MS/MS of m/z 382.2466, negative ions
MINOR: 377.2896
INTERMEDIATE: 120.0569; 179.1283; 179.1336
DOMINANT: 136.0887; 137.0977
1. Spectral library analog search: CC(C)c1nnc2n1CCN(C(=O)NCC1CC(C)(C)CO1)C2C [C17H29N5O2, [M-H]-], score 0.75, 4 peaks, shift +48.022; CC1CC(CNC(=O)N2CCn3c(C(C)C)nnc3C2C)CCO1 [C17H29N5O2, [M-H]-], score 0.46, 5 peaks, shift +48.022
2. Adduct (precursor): [M+HCOO]-
3. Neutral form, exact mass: 337.2478
4. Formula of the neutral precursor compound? C17H31N5O2
5. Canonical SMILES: C(C)C(CC)(CNC(=O)N1CCn2c(C(C)C)nnc2C1C)OC
6. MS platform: Bruker timsTOF Pro 2
7. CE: 60 eV
8. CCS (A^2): 198.3
